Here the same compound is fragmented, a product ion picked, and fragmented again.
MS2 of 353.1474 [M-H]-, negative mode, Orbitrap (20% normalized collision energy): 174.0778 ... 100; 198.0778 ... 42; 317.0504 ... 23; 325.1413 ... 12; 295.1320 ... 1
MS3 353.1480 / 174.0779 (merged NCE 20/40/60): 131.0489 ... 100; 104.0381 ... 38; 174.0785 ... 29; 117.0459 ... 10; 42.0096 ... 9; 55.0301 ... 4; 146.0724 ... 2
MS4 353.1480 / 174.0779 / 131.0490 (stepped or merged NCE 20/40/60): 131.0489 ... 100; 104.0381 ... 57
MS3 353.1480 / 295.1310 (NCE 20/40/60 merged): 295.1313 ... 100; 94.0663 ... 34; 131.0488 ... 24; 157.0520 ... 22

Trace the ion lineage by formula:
C16H17N8O2-, minus C8H9N3O2 gives C8H8N5-, minus CH3N2 gives C7H5N3-
C16H17N8O2-, minus CH2N2O gives C15H15N6O-
1. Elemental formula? C16H18N8O2
2. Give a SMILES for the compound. Cn1nnnc1-c1cccc(NC(=O)c2cn(CC3(C)COC3)nn2)c1
